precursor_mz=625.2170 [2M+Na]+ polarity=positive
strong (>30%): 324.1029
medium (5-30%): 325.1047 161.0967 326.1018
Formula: C17H19NO2S
Fragments: 324.1029 C17H19NNaO2S+, 161.0967 C11H13O+
Smiles: COc1ccc(C(NC(=O)c2ccc(C)s2)C2CC2)cc1
Name: N-[cyclopropyl(4-methoxyphenyl)methyl]-5-methylthiophene-2-carboxamide
Instrument: Bruker timsTOF Pro 2
Collision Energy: 40 eV
Ccs: 247.3
